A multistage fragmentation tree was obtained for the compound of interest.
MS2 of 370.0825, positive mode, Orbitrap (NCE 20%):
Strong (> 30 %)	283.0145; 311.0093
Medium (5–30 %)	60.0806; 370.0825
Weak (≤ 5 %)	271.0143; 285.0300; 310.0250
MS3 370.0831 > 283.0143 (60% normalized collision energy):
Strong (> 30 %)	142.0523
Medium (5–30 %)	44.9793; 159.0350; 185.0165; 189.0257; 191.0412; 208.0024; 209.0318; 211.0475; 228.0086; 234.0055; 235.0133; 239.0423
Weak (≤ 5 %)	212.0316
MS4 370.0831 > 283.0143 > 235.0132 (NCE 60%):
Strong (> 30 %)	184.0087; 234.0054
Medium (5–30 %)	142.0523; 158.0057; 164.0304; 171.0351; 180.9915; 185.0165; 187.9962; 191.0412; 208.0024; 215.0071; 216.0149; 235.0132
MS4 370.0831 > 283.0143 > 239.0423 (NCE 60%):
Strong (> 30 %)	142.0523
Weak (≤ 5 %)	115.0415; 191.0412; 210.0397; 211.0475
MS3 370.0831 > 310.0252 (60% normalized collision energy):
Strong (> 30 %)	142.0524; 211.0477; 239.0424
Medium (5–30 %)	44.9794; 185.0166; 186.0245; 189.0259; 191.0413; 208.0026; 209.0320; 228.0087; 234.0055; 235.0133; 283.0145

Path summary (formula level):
C16H15F3N3O2S+ -(C4H9NO)-> C12H6F3N2OS+ -(CHFO)-> C11H5F2N2S+
C16H15F3N3O2S+ -(C4H9NO)-> C12H6F3N2OS+ -(CS)-> C11H6F3N2O+
C16H15F3N3O2S+ -(C3H8O)-> C13H7F3N3OS+
adduct: [M+H]+
formula: C16H14F3N3O2S
smiles: CCCNC(=O)CSc1nc(-c2ccco2)cc(C(F)(F)F)c1C#N
